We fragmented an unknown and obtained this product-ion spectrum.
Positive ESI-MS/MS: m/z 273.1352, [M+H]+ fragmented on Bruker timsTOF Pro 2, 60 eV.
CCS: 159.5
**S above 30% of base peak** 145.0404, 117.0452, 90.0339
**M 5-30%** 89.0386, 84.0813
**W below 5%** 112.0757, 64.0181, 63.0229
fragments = 145.0404 C8H5N2O+; 117.0452 C7H5N2+; 90.0339 C6H4N+
diagnostic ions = 84.0813 = tetrahydropyridinium (piperidine type)
formula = C14H16N4O2
rdbe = 9
smiles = C1C(C(N)=O)CCCN1C(=O)c1n[nH]c2ccccc12
